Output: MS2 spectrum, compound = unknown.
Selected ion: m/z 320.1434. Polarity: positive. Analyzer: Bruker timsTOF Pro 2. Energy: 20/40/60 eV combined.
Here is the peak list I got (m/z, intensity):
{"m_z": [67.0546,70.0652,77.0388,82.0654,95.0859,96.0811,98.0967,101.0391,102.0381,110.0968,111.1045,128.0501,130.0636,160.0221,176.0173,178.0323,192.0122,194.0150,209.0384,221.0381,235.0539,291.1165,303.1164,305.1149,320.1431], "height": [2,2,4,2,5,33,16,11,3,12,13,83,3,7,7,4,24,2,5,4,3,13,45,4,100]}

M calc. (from [M+H]+): 320.1434 - 1.0073 = 319.1361 Da
Mass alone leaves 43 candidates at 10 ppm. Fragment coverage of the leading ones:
C24H17N +0.1 ppm, 82%
C14H15F2N7 +1.3 ppm, 82%
C16H21N3O2S +2.1 ppm, 97%
C18H22ClNO2 +6.9 ppm, 78%
Unlike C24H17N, C16H21N3O2S can explain m/z 192.0122, namely as C9H6NO2S+.
In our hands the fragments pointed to C16H21N3O2S: +2.1 ppm, RDBE 8.
Product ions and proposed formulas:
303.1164 C16H19N2O2S+, loss of ammonia (H3N)
291.1165 C15H19N2O2S+, loss of CH3N
192.0122 C9H6NO2S+, loss of C7H16N2
176.0173 C9H6NOS+, loss of C7H16N2O
128.0501 C9H6N+, loss of C7H16N2O2S
111.1045 C7H13N+, loss of C9H9N2O2S
110.0968 C7H12N+, loss of C9H10N2O2S
98.0967 C6H12N+, loss of C10H10N2O2S
96.0811 C6H10N+, loss of C10H12N2O2S
The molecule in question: 1-[3-methyl-1-(quinoline-8-sulfonyl)piperidin-2-yl]methanamine (C16H21N3O2S), SMILES CC1CCCN(S(=O)(=O)c2cccc3cccnc23)C1CN.
WARNING: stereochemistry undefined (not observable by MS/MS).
